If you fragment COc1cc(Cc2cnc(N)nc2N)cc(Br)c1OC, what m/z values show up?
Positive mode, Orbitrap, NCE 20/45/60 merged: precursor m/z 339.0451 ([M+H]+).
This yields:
(81.045, 10), (110.058, 9) (C4H6N4+), (123.066, 40) (C5H7N4+), (187.098, 9), (188.105, 3), (215.093, 14) (C11H11N4O+), (216.100, 16) (C11H12N4O+), (244.095, 7) (C12H12N4O2+), (245.103, 2) (C12H13N4O2+), (294.011, 3), (295.019, 7) (C11H12BrN4O+), (323.014, 55) (C12H12BrN4O2+), (324.021, 8) (C12H13BrN4O2+), (339.045, 100) (C13H16BrN4O2+)
